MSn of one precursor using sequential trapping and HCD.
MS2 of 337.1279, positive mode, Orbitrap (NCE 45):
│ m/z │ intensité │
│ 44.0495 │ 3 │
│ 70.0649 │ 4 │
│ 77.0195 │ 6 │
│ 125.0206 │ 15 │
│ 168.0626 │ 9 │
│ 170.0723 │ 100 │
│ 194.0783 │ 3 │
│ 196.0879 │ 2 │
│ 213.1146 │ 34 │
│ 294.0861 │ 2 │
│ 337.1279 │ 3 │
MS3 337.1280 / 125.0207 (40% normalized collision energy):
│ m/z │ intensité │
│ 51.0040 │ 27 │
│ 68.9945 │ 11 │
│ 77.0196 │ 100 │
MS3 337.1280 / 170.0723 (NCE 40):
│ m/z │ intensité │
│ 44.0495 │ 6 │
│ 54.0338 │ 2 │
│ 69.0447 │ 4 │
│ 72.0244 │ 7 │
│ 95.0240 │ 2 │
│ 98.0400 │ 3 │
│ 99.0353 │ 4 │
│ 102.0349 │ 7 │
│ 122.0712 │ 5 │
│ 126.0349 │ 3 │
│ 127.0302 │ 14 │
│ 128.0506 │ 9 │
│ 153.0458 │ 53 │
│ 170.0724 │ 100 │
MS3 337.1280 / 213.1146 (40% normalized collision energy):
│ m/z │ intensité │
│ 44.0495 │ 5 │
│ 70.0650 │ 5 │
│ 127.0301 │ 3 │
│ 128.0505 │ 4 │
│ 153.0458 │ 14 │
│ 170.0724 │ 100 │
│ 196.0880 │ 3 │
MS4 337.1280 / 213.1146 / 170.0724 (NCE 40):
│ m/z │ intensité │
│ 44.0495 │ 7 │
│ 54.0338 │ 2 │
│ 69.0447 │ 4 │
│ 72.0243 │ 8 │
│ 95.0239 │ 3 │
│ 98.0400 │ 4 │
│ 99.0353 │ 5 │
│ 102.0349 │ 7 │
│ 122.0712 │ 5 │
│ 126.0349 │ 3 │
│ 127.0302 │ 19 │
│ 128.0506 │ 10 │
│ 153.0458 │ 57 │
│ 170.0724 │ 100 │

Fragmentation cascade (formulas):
C13H17F4N4O2+, minus C9H13FN4O gives C4H4F3O+
C13H17F4N4O2+, minus C6H8F3NO gives C7H9FN3O+
C13H17F4N4O2+, minus C4H3F3O gives C9H14FN4O+, minus C2H5N gives C7H9FN3O+
Identify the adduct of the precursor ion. [M+H]+. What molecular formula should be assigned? C13H16F4N4O2. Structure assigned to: 5-fluoro-6-methyl-2-[4-(4,4,4-trifluorobutanoyl)piperazin-1-yl]-3,4-dihydropyrimidin-4-one. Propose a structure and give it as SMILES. Cc1nc(N2CCN(C(=O)CCC(F)(F)F)CC2)[nH]c(=O)c1F.
